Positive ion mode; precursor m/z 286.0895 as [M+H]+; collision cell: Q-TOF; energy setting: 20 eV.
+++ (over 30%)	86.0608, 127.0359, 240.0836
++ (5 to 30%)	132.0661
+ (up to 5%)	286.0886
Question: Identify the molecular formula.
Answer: C13H13F2NO4
Question: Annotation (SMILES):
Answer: O=C(Cc1c(F)cccc1F)NC1CCOC1C(=O)O
